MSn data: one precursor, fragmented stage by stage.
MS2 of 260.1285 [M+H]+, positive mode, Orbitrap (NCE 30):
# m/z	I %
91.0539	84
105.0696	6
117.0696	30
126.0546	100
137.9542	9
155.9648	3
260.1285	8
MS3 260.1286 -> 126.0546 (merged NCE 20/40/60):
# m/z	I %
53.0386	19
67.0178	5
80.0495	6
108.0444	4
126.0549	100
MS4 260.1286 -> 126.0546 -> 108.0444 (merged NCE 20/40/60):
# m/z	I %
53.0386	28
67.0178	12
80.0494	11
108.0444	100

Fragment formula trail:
C15H18NO3+ -(C9H10O)-> C6H8NO2+ -(H2O)-> C6H6NO+
formula: C15H17NO3
smiles: Cc1c(O)c(=O)ccn1C(CO)Cc1ccccc1
